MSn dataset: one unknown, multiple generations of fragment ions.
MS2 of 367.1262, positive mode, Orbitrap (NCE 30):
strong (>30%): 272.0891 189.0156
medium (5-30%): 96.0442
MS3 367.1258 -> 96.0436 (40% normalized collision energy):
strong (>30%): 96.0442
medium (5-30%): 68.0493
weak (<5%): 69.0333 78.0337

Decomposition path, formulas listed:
C18H18F3N2O3+ -(C13H12F3NO2)-> C5H6NO+
What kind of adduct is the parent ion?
[M+H]+
Formula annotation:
C18H17F3N2O3
Molecular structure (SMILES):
O=C(c1ccc(OC(F)(F)F)cc1)N1CCCC(Oc2ccncc2)C1
